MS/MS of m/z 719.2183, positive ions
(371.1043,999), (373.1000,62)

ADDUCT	[2M+Na]+
FORMULA	C17H20N2O4S
INSTRUMENT	Bruker timsTOF Pro 2
COLLISION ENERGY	40 eV
CCS	272.9
